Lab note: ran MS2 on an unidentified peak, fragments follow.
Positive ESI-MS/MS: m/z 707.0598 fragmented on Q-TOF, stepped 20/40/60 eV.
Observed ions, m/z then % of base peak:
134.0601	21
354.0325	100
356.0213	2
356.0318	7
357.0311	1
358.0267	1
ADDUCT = [2M+H]+
FORMULA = C12H11N5O4S2
SMILES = NS(=O)(=O)c1ccc(S(=O)(=O)Nc2ccc3nncn3c2)cc1
